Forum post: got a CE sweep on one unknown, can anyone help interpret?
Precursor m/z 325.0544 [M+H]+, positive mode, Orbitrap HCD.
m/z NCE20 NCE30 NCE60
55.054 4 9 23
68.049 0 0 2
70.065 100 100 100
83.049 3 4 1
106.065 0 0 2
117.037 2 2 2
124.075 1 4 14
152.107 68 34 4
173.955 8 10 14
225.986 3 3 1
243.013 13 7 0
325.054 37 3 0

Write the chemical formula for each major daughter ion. 243.013 C9H12BrN2O+, 173.955 C5H5BrNO+, 152.107 C9H14NO+, 124.075 C7H10NO+, 70.065 C4H8N+, 55.054 C4H7+. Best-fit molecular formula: C14H17BrN2O2. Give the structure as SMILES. O=C(C1CCC1)N1CCC(Oc2ccc(Br)cn2)C1.
